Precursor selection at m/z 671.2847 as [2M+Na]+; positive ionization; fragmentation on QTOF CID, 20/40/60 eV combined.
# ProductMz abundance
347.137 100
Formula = C19H20N2O3
Precursor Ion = C38H40N4NaO6+
Rdbe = 11
